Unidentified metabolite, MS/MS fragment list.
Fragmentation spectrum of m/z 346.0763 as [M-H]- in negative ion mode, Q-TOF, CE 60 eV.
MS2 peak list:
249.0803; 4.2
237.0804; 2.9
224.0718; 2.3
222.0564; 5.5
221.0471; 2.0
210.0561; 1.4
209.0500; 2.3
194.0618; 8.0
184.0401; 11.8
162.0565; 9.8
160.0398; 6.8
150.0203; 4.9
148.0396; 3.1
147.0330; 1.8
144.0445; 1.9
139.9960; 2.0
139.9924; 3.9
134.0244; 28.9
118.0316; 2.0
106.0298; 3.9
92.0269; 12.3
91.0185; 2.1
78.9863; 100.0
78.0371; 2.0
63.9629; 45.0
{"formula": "C17H17NO5S", "smiles": "c1ccc(C(=O)Nc2ccc3c(c2)OCCCO3)cc1S(C)(=O)=O"}
